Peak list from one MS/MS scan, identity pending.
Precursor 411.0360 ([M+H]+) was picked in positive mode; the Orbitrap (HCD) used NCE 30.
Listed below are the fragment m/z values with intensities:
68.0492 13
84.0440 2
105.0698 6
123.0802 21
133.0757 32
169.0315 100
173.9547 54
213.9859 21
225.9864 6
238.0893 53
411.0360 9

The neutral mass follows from [M+H]+ as 411.0360 - 1.0073 = 410.0287 Da.
Allowing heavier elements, C17H19BrN2O3S fits at -3.1 ppm (RDBE 9).
Taking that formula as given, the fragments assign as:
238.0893 C12H16NO2S+, loss of C5H4BrNO
213.9859 C8H9BrNO+, loss of C9H11NO2S
173.9547 C5H5BrNO+, loss of C12H15NO2S
169.0315 C8H9O2S+, loss of C9H11BrN2O
133.0757 C8H9N2+, loss of C9H11BrO3S
105.0698 C8H9+, loss of C9H11BrN2O3S
68.0492 C4H6N+, loss of C13H14BrNO3S
Substructures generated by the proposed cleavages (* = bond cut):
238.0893 *C1CCN(S(=O)(=O)c2ccc(C)c(C)c2)C1
173.9547 *Oc1ncccc1Br
169.0315 *S(=O)(=O)c1ccc(C)c(C)c1
105.0698 *c1ccc(C)c(C)c1
Structure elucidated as Cc1ccc(S(=O)(=O)N2CCC(Oc3ncccc3Br)C2)cc1C; its formula is C17H19BrN2O3S.
